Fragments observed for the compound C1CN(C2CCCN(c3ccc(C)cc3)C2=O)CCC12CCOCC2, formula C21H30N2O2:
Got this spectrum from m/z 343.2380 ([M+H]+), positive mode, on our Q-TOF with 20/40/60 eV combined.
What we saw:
strong (>30%): 160.1128 [C11H14N+] 208.1703 [C13H22NO+] 343.2385 [C21H31N2O2+]
medium (5-30%): 108.0812 [C7H10N+] 110.0968 [C7H12N+] 162.1280 [C11H16N+]
weak (<5%): 91.0544 [C7H7+] 118.0657 [C8H8N+] 120.0814 [C8H10N+] 130.0656 [C9H8N+] 144.0818 [C10H10N+] 145.0889 [C10H11N+] 154.1231 [C9H16NO+] 180.1391 [C11H18NO+] 184.1339 [C10H18NO2+] 315.2437 [C20H31N2O+]
